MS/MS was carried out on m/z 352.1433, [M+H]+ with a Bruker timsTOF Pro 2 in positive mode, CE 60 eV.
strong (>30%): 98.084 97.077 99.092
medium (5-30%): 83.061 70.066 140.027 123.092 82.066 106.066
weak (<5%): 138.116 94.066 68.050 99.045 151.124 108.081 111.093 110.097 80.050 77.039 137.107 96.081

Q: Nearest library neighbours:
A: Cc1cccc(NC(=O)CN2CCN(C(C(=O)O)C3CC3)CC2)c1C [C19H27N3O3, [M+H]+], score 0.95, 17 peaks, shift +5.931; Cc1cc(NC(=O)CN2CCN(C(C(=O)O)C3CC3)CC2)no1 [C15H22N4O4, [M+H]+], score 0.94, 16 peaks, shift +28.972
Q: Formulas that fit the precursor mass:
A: C17H22ClN3O3 (+3.0 ppm), C12H22FN5O4S (-4.6 ppm), C22H22ClNO (-8.5 ppm); 65 CHNOPSFCl formulas within 10 ppm
Q: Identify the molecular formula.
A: C17H22ClN3O3
Q: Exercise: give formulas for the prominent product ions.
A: 99.092 C5H11N2+, 98.084 C5H10N2+, 97.077 C5H9N2+, 83.061 C4H7N2+, 70.066 C4H8N+
Q: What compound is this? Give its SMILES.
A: O=C(CN1CCN(C(C(=O)O)C2CC2)CC1)Nc1ccccc1Cl
